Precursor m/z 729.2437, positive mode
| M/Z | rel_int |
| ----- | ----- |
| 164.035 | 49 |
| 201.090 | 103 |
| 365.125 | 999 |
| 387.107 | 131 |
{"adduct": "[2M+H]+", "formula": "C19H16N4O4", "fragments": "365.125 C19H17N4O4+; 164.035 C8H6NO3+", "smiles": "c1(C(=O)Nc2cccc(-c3nc(C)cc(=O)[nH]3)c2)cccc(C)c1[N+](=O)[O-]", "instrument": "Bruker timsTOF Pro 2", "collision_energy": "20/40/60 eV combined", "ccs": "256.1"}
